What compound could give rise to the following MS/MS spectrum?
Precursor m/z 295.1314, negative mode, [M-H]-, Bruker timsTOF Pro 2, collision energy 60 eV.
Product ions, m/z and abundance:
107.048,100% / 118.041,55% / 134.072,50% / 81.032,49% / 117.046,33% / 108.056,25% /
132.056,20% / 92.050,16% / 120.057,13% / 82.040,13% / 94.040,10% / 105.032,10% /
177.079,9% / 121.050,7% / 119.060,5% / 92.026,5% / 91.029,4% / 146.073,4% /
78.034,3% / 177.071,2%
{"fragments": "134.072 C7H8N3-, 132.056 C7H6N3-, 118.041 C6H4N3-, 117.046 C7H5N2-, 108.056 C5H6N3-", "formula": "C15H16N6O", "smiles": "Cc1nc(C(=O)N2CCCCC2c2nc[nH]n2)ccc1C#N"}
